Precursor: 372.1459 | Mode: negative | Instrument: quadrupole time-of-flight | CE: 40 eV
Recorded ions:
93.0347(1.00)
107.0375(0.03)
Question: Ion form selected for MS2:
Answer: [M-H]-
Question: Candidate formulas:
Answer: C11H25F2N7OS2 (+0.5 ppm), C15H26F3NO4S (-0.8 ppm), C20H23NO6 (+1.7 ppm), C12H24FN3O9 (+9.4 ppm); 75 CHNOPSFCl formulas within 10 ppm
Question: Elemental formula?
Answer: C20H23NO6
Question: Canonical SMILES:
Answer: C1(N(CC(=O)O)C(=O)c2cc(COc3ccccc3)c(C)o2)CCOCC1
